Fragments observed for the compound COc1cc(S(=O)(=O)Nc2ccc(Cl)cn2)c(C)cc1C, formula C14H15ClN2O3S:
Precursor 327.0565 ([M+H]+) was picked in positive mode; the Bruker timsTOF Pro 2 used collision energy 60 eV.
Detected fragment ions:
ions:
  77.039: 579  # C6H5+
  79.054: 288
  91.054: 999  # C7H7+
  92.037: 105  # C5H4N2+
  101.003: 485
  103.055: 351  # C8H7+
  105.070: 247  # C8H9+
  120.057: 203
  121.065: 383  # C8H9O+
  128.014: 202
  135.081: 186  # C9H11O+
CCS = 173.9
